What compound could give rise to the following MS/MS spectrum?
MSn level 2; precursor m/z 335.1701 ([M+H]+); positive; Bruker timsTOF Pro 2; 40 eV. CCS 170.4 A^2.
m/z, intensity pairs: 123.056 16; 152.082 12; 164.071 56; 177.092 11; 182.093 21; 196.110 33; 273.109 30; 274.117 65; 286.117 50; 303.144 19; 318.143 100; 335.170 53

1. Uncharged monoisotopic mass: 334.1617
2. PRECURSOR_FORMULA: C14H22F3N4O2+
3. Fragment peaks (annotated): 318.143 C14H19F3N3O2+, 286.117 C13H15F3N3O+, 274.117 C12H15F3N3O+, 196.110 C9H14N3O2+, 182.093 C8H12N3O2+
4. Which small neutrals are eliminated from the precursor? H3N (ammonia) to 318.143
5. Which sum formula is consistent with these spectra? C14H21F3N4O2
6. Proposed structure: COCc1nc(OC)cc(N2CCC(C(F)(F)F)C(CN)C2)n1
